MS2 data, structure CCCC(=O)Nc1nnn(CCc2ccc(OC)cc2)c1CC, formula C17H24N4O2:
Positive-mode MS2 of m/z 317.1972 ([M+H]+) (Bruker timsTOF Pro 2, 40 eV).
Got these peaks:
77.039,6 79.055,12 91.055,3 103.055,13 105.070,51 120.058,11 121.065,5 135.081,100
Collision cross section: 178.2
